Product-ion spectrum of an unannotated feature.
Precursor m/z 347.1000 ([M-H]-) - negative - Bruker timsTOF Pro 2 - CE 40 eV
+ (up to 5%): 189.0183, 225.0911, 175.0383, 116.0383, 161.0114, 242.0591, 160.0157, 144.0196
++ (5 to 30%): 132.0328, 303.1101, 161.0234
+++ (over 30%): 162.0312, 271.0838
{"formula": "C15H16N4O6", "smiles": "COCC1(C(=O)O)CCN(C(=O)c2n[nH]c3ccc([N+](=O)[O-])cc23)C1"}
